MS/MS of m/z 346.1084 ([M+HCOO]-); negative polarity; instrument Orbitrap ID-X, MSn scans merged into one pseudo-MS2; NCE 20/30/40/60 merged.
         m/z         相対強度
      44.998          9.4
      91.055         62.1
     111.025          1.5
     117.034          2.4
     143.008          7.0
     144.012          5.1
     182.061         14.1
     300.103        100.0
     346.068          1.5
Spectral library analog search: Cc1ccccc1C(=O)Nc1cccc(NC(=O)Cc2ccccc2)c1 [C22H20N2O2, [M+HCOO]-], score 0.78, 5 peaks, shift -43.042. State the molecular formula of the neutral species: C20H15NO2. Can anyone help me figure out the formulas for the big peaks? 300.103 C20H14NO2-; 182.061 C12H8NO-; 91.055 C7H7-. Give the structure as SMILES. O=C(Cc1ccccc1)Nc1ccc2c(c1)oc1ccccc12.
